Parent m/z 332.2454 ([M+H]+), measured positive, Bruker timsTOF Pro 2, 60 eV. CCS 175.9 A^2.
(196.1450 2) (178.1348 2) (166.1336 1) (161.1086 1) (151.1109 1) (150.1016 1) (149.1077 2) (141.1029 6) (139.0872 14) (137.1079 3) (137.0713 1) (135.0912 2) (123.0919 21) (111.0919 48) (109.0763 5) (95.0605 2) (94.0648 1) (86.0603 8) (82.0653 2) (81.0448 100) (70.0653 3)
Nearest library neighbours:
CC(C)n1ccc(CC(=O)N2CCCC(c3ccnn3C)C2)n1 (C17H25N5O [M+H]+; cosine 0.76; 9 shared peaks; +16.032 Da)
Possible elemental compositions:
C15H30FN5O2 (-0.7 ppm), C16H34N3O2P (-2.2 ppm), C18H29N5O (+2.8 ppm), C15H33N5OS (-7.4 ppm); 8 CHNOPSFCl formulas within 10 ppm
Assigned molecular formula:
C18H29N5O
Connectivity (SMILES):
Cc1nn(C)c(C)c1C1OCCC1NCc1cnn(C(C)(C)C)c1
